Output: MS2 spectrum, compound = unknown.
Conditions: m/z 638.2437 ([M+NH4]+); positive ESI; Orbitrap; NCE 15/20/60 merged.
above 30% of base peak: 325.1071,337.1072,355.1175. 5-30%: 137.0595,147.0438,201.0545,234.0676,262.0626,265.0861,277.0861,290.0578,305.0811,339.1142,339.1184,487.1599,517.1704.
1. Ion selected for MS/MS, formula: C30H40NO14+
2. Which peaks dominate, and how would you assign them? 487.1599 C25H27O10+, 355.1175 C20H19O6+, 337.1072 C20H17O5+, 325.1071 C19H17O5+, 277.0861 C18H13O3+, 201.0545 C12H9O3+, 147.0438 C9H7O2+, 137.0595 C8H9O2+
3. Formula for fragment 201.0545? C12H9O3+
4. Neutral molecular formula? C30H36O14
5. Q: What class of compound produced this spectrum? Phenylpropanoids and polyketides > 2-arylbenzofuran flavonoids
6. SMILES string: COc1cc(C2Oc3c(OC)cc(C=CC(=O)OCC4OC(OC(C)(C)C(=O)O)C(O)C(O)C4O)cc3C2CO)ccc1O
